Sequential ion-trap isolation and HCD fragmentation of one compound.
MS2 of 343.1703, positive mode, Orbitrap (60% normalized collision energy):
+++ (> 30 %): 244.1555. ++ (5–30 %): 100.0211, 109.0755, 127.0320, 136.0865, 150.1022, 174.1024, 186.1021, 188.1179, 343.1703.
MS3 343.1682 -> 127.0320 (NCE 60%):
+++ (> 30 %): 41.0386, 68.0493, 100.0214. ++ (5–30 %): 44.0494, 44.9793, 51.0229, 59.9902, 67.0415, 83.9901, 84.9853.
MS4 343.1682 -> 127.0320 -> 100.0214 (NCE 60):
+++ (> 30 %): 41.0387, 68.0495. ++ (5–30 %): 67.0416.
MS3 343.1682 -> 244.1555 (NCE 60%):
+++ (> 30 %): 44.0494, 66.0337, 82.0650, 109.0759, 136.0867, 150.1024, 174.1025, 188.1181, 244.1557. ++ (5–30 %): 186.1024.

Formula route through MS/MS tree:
C17H23N6S+ -(C12H16N4)-> C5H7N2S+ -(CHN)-> C4H6NS+
{"adduct": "[M+H]+", "formula": "C17H22N6S", "smiles": "c1(C)c(C)ncnc1N1CC2CN(c3nc(C4CC4)ns3)CC2C1", "name": "4-[5-(3-cyclopropyl-1,2,4-thiadiazol-5-yl)-octahydropyrrolo[3,4-c]pyrrol-2-yl]-5,6-dimethylpyrimidine"}
